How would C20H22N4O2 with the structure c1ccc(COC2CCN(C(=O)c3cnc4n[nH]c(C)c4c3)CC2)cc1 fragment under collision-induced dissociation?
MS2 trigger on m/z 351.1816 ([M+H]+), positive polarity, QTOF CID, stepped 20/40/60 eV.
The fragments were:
>30%: 162.0670,351.1813. 5-30%: 91.0541,132.0561,134.0718,190.1233. <5%: 77.0387,82.0653,84.0806,93.0450,105.0445,106.0654.
CCS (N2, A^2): 182.0
